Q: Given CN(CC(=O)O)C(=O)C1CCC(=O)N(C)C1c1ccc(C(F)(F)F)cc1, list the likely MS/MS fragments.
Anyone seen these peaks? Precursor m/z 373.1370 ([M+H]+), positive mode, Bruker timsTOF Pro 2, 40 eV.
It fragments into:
mz        rel_int   ion
-----------------------------
179.068   0.04
185.058   0.21      C10H8F3+
188.069   1.00      C9H9F3N+
197.058   0.03      C11H8F3+
199.074   0.06      C11H10F3+
211.037   0.10      C11H6F3O+
225.053   0.13      C12H8F3O+
238.104   0.03      C13H14F2NO+
246.074   0.11      C11H11F3NO2+
253.048   0.09      C13H8F3O2+
256.095   0.15      C13H13F3NO+
Ion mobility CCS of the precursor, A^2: 184.8
